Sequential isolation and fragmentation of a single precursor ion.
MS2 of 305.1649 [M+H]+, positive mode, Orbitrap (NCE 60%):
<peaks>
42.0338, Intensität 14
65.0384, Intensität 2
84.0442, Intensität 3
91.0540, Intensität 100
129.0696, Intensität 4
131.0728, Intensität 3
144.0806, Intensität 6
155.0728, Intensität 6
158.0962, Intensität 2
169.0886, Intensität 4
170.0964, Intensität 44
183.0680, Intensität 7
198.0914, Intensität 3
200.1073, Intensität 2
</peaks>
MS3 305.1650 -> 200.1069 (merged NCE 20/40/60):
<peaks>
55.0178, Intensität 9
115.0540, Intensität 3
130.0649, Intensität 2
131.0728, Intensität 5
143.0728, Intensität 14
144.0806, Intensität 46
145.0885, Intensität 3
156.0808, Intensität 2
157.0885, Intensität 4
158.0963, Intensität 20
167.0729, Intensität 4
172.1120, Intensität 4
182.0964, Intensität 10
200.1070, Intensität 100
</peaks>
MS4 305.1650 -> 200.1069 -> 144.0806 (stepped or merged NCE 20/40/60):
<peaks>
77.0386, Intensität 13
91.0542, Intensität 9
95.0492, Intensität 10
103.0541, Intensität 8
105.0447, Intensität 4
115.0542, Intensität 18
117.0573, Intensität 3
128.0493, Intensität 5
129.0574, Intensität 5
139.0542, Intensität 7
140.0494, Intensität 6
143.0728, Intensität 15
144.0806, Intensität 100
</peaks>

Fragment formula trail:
C20H21N2O+ -(C7H7N)-> C13H14NO+ -(C3H4O)-> C10H10N+
formula	C20H20N2O
smiles	Cn1cc(C2CCC(=O)N2Cc2ccccc2)c2ccccc21
